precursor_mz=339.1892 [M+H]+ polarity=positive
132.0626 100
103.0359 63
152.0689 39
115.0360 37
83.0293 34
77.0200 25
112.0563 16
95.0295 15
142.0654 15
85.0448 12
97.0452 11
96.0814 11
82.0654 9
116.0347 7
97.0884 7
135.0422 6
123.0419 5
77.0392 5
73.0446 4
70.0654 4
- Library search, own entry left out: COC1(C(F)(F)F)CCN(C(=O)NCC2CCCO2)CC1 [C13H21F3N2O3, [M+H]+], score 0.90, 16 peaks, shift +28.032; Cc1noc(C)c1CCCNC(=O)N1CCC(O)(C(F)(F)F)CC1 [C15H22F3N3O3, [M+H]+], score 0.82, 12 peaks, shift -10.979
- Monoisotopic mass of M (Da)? 338.1817
- Candidate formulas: C15H25F3N2O3 (+0.6 ppm), C21H26N2S (+0.8 ppm), C11H27N6O4P (-3.6 ppm), C13H24F6N2O (+7.8 ppm); 33 CHNOPSFCl formulas within 10 ppm
- Formula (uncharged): C15H25F3N2O3
- Major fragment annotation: 152.0689 C6H9F3N+; 132.0626 C6H8F2N+; 115.0360 C3H6F3O+; 103.0359 C5H5F2+; 97.0884 C6H11N+; 96.0814 C6H10N+; 82.0654 C5H8N+; 77.0200 C3H3F2+
- Deduced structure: COC1(C(F)(F)F)CCN(C(=O)NCCC2CCOCC2)CC1
- Which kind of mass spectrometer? Bruker timsTOF Pro 2
- Collision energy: 60 eV
- Collision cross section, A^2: 175.1
